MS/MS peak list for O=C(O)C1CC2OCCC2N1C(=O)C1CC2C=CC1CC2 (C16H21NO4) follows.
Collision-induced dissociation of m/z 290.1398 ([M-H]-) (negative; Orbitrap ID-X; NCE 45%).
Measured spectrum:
156.0661 <100>
216.1388 <12>
190.1231 <10>
150.0918 <9>
228.1388 <6>
198.1282 <5>
118.0658 <4>
110.0607 <4>
136.0763 <4>
246.1492 <3>
290.1395 <3>
83.0497 <2>
